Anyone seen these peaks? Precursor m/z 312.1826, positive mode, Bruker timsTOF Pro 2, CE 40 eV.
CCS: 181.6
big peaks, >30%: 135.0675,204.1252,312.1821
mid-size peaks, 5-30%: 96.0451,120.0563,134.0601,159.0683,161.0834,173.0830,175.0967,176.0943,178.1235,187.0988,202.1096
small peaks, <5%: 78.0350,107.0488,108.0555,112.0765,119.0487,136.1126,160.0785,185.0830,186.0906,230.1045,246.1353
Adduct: [M+H]+
Formula: C17H21N5O
Smiles: O=C(CC1C=CCC1)N1CCC(Nc2ccc3nccn3n2)C1
